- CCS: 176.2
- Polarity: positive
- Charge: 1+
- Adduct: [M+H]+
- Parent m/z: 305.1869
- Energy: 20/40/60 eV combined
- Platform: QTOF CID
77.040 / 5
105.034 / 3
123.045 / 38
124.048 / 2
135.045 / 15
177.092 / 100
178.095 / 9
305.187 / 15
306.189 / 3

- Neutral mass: 304.1787
- Identify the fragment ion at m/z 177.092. C11H13O2+
- Substructure-indicative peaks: 77.040 = phenyl
- Neutral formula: C17H24N2O3
- Structure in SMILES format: C1(NC(C)=O)CCN(Cc2ccc3c(c2)OCCCCO3)C1
